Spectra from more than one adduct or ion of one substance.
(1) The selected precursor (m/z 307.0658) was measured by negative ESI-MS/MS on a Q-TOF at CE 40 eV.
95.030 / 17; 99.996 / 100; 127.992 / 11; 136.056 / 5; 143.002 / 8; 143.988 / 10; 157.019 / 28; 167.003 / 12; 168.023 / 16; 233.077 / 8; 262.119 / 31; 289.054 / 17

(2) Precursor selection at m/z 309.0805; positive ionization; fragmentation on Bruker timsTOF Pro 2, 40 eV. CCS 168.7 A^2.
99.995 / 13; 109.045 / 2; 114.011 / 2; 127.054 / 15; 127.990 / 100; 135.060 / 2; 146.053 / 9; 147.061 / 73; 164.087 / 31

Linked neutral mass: 308.0731 from 307.0658 as [M-H]-; 308.0732 from 309.0805 as [M+H]+
{"formula": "C15H14ClFN2O2", "fragments": "from the [M+H]+ precursor, 164.087 C10H11FN+; 147.061 C10H8F+; 127.990 C5H3ClNO+; 127.054 C10H7+; 99.995 C4H3ClN+", "smiles": "O=C(c1cc(Cl)c[nH]1)N1CC(O)CC1c1cccc(F)c1"}
